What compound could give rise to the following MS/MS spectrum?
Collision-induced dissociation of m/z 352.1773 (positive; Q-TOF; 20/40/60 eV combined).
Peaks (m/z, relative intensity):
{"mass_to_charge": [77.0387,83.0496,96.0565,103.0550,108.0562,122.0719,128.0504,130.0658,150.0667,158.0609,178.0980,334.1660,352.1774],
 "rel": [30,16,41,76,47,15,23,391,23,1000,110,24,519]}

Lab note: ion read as [M+H]+, so M = 352.1773 - 1.0073 = 351.1700 Da.
Accurate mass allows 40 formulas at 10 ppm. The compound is C19H21N5O2 (+1.4 ppm, 12 rings plus double bonds).
Can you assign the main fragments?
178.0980 C9H12N3O+, loss of C10H10N2O
158.0609 C10H8NO+, loss of C9H14N4O
130.0658 C9H8N+, loss of C10H14N4O2
108.0562 C5H6N3+, loss of C14H16N2O2
96.0565 C4H6N3+, loss of C15H16N2O2
Assign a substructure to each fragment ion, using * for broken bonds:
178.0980 *C1CCOCC1Nc1ccncn1
158.0609 *C(=O)c1ccc2ccn(C)c2c1
130.0658 *c1ccc2ccn(C)c2c1
108.0562 *C(*)Nc1ccncn1
Answer: 1-methyl-N-[(3S,4S)-3-[(pyrimidin-4-yl)amino]oxan-4-yl]-1H-indole-6-carboxamide; C19H21N5O2; Cn1ccc2ccc(C(=O)NC3CCOCC3Nc3ccncn3)cc21
